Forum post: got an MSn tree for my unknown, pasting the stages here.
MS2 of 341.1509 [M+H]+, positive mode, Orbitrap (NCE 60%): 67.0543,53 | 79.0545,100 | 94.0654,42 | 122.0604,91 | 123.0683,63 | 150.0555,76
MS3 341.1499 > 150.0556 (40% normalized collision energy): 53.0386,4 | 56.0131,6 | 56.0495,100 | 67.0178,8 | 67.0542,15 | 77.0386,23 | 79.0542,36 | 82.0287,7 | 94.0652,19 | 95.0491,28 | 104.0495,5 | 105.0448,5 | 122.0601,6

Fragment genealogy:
C19H21N2O4+ -(C11H13NO2)-> C8H8NO2+
Q: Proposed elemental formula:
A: C19H20N2O4
Q: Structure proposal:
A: CCc1cc(C(=O)Nc2ccc3c(c2)OC2(CCCC2)O3)cc(=O)[nH]1
